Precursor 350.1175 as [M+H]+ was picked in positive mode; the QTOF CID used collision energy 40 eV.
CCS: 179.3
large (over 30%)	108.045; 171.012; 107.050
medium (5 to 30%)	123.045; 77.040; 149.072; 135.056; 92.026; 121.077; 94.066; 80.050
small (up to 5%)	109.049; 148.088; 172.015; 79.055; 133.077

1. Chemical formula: C16H19N3O4S
2. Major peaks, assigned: 171.012 C7H7O3S+; 108.045 C6H6NO+; 107.050 C7H7O+
3. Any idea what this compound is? N-[1-(4-methoxybenzenesulfonyl)azetidin-3-yl]-1-methyl-1H-pyrrole-2-carboxamide
4. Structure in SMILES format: COc1ccc(S(=O)(=O)N2CC(NC(=O)c3cccn3C)C2)cc1
